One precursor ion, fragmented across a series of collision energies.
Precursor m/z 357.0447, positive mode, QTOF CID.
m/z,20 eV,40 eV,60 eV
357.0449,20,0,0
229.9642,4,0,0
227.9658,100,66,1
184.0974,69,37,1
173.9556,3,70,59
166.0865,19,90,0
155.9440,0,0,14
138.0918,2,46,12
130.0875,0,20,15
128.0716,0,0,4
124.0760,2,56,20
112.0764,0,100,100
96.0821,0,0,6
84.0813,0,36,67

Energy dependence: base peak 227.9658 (C8H7BrNO2+) at low CE -> 112.0764 (C6H10NO+) at high CE.
ADDUCT	[M+H]+
FRAGMENTS	227.9658 C8H7BrNO2+; 184.0974 C9H14NO3+; 173.9556 C5H5BrNO+; 166.0865 C9H12NO2+; 155.9440 C5H3BrN+; 138.0918 C8H12NO+; 130.0875 C6H12NO2+; 124.0760 C7H10NO+
FORMULA	C14H17BrN2O4
SMILES	C1CCN(C(=O)CCn2cc(Br)ccc2=O)CC1C(=O)O
NAME	1-[3-(5-bromo-2-oxo-1,2-dihydropyridin-1-yl)propanoyl]piperidine-3-carboxylic acid
